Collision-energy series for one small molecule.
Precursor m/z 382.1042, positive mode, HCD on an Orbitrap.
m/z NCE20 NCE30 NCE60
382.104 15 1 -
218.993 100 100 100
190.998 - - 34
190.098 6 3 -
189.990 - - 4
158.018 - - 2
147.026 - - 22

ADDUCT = [M+H]+
FRAGMENTS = 218.993 C11H7OS2+; 190.998 C10H7S2+
FORMULA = C20H19N3OS2
SMILES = O=C(c1cc2c(s1)-c1ccsc1CC2)N1CCN(c2ccccn2)CC1
